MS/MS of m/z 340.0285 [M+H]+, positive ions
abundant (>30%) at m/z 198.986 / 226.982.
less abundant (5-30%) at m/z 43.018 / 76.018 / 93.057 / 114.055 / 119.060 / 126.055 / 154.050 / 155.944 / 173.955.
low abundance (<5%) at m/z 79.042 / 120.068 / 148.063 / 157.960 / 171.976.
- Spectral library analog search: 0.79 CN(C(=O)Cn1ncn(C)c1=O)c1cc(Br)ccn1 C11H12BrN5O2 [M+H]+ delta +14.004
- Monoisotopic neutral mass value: 339.0219
- Identify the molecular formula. C13H14BrN3O3
- Formula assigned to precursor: C13H15BrN3O3+
- Give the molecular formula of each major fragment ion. 226.982 C8H8BrN2O+; 198.986 C7H8BrN2+; 154.050 C7H8NO3+; 126.055 C6H8NO2+; 114.055 C5H8NO2+
- Groups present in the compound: amide; pyridine; aryl bromide
- Molecular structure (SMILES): Cc1cc(COCC(=O)N(C)c2ccc(Br)cn2)no1
- Which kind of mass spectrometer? Orbitrap ID-X, MSn scans merged into one pseudo-MS2
- Collision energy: merged NCE 15/20/40/60
